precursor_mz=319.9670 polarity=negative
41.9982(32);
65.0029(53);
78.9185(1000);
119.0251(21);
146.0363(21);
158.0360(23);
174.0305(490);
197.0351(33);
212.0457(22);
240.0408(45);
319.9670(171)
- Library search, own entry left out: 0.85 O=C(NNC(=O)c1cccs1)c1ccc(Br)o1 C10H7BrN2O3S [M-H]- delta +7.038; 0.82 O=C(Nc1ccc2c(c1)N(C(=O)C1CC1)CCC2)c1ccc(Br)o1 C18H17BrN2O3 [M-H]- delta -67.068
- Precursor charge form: [M-H]-
- State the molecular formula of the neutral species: C12H8BrN3O3
- Which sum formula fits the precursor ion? C12H7BrN3O3-
- Identify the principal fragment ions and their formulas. 240.0408 C12H6N3O3-; 174.0305 C8H4N3O2-; 78.9185 Br-; 65.0029 C4HO-; 41.9982 CNO-
- Indicative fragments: 78.9185 = bromide, 41.9982 = cyanate
- Structure, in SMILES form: c1(NC(=O)c2ccc(Br)o2)ccc2[nH]c(=O)[nH]c2c1
- MS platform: Orbitrap ID-X
- CE: NCE 20/30/60 merged
